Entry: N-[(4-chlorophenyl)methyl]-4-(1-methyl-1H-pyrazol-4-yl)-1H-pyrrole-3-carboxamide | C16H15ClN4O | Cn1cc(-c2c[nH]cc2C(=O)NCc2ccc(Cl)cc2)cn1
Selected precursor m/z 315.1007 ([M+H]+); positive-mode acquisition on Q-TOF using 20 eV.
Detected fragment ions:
{"msms": [[125.016, 10.4], [148.088, 10.2], [174.067, 100.0], [272.096, 2.0], [298.075, 4.7], [315.102, 58.6]]}
CCS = 178.7
